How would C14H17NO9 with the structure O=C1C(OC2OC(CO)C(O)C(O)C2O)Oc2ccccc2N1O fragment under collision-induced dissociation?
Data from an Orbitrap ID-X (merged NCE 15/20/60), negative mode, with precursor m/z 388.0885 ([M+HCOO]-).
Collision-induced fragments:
**high, 30-100%** 134.025 [C7H4NO2-] 342.081
**mid, 5-30%** 162.020 [C8H4NO3-] 59.014 [C2H3O2-] 180.030 [C8H6NO4-]
**low, 0-5%** 72.993 [C2HO3-] 108.045 [C6H6NO-] 118.030 [C7H4NO-] 71.013 [C3H3O2-]
